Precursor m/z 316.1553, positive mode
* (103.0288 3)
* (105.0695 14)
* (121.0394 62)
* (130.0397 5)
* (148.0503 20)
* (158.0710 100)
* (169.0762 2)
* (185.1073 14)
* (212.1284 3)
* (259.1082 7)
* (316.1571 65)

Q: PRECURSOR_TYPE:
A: [M+H]+
Q: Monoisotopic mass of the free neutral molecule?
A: 315.1484
Q: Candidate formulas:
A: C11H27ClN3O3P (+0.5 ppm), C19H17N5 (-1.2 ppm), C10H23ClFN5O3 (+2.2 ppm), C8H19F2N7O4 (+4.3 ppm), C9H26N5O3PS (-4.4 ppm); 18 CHNOPSFCl formulas within 5 ppm
Q: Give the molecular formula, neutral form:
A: C19H17N5
Q: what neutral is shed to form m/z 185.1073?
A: C7H5N3
Q: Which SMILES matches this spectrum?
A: N#Cc1ccnc(N2CC(n3c(C4CC4)nc4ccccc43)C2)c1
Q: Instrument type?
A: Orbitrap ID-X
Q: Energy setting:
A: NCE 20/30/60 merged
